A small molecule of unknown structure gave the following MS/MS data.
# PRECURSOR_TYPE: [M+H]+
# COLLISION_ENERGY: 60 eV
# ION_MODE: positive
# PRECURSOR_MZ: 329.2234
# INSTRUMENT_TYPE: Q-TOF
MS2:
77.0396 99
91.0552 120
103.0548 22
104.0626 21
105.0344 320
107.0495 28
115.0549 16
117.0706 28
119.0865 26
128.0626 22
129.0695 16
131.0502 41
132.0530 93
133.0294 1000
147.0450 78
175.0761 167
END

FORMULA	C20H28N2O2
SMILES	CCC(CC)CN(CCC#N)C(=O)c1cccc2c1OC(C)(C)C2
NAME	N-(2-cyanoethyl)-N-(2-ethylbutyl)-2,2-dimethyl-2,3-dihydro-1-benzofuran-7-carboxamide
